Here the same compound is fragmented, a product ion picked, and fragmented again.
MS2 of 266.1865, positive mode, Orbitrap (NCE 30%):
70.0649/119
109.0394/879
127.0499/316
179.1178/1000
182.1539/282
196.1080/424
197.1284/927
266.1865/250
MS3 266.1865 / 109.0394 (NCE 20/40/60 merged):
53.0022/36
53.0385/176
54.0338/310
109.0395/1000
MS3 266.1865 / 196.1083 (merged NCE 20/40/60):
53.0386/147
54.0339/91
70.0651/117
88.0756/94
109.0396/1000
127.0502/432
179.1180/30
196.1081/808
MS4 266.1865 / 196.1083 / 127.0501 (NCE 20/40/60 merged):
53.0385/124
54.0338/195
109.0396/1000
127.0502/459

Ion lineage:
C14H24N3O2+, minus C9H19NO gives C5H5N2O+
C14H24N3O2+, minus C5H10 gives C9H14N3O2+
{"adduct": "[M+H]+", "formula": "C14H23N3O2", "smiles": "CCC(CC)n1nc(C(=O)N2CC(C)(O)C2)cc1C"}
